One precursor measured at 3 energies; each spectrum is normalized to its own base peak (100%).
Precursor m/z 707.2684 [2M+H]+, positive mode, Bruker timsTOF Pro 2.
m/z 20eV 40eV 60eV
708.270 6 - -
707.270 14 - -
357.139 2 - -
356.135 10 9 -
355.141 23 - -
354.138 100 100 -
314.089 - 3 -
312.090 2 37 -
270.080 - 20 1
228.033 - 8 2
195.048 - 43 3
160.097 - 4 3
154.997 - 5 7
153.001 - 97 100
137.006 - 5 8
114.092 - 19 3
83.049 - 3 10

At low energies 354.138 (C17H24NO5S+) dominates the spectrum; 153.001 (C7H5O2S+) does so at high energies.
Annotate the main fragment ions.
354.138 C17H24NO5S+; 312.090 C14H18NO5S+; 270.080 C12H16NO4S+; 195.048 C10H11O2S+; 153.001 C7H5O2S+; 114.092 C6H12NO+
Predicted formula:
C17H23NO5S
In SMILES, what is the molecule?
C(=O)(O)CN(C(=O)c1ccc(S(=O)C(C)C)cc1)C1CCOCC1
Q: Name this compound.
2-[N-(oxan-4-yl)-1-[4-(propane-2-sulfinyl)phenyl]formamido]acetic acid
